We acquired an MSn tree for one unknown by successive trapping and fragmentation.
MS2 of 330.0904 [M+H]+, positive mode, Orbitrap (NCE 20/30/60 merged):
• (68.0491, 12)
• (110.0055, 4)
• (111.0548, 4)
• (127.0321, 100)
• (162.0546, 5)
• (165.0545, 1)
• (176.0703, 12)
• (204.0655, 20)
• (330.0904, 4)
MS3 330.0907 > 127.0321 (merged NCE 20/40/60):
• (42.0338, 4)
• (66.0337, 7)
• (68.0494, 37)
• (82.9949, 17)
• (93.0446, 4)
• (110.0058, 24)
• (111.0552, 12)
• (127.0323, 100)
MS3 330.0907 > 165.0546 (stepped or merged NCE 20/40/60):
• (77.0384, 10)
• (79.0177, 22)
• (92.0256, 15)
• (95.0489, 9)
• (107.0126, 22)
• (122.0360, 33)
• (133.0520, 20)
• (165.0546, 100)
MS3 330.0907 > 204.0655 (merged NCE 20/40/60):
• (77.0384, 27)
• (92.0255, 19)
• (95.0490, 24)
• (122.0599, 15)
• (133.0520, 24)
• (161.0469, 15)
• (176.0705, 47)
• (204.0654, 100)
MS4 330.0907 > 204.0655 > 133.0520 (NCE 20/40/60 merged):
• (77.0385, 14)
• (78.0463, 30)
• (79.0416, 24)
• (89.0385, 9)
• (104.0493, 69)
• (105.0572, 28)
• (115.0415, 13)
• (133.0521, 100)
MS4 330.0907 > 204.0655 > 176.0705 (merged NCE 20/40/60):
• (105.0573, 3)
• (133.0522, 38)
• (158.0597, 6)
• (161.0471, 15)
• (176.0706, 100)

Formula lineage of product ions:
C16H16N3O3S+ -(C11H9NO3)-> C5H7N2S+
C16H16N3O3S+ -(C5H6N2S)-> C11H10NO3+ -(C3H3O2)-> C8H7NO+
C16H16N3O3S+ -(C5H6N2S)-> C11H10NO3+ -(CO)-> C10H10NO2+
Which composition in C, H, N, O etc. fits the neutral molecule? C16H15N3O3S. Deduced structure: COc1ccc(N2C(=O)CC(Sc3nccc(C)n3)C2=O)cc1. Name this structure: 1-(4-methoxyphenyl)-3-[(4-methyl-2-pyrimidinyl)sulfanyl]-2,5-pyrrolidinedione.
